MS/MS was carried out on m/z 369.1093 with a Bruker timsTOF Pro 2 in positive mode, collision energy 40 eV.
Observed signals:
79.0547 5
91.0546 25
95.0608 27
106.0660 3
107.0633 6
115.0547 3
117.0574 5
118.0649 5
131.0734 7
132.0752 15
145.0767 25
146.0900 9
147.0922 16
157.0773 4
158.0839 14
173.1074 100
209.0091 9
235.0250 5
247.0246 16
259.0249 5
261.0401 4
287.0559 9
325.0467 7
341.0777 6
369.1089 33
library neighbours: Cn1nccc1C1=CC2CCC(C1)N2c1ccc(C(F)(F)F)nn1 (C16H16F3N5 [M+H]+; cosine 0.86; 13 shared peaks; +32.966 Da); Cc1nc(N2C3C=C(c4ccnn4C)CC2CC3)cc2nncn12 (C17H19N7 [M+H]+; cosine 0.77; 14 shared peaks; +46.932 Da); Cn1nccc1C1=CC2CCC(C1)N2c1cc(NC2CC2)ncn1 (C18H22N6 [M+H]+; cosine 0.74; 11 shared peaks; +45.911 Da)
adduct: [M+H]+
neutral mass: 368.1016
candidate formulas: C17H16ClF3N4 (+1.3 ppm), C17H21FN2O2S2 (-2.2 ppm), C15H12F4N6O (+3.1 ppm), C11H17F5N2O6 (+3.7 ppm), C9H17ClF4N6O3 (+9.1 ppm); 134 CHNOPSFCl formulas within 10 ppm
formula: C17H16ClF3N4
precursor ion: C17H17ClF3N4+
fragments: 247.0246 C10H7ClF3N2+, 173.1074 C11H13N2+, 147.0922 C9H11N2+, 145.0767 C9H9N2+, 91.0546 C7H7+
groups: pyridine; pyrrolidine; pyrazole; trifluoromethyl; aryl chloride
smiles: c1(Cl)cc(C(F)(F)F)cnc1N1C2C=C(c3ccnn3C)CC1CC2
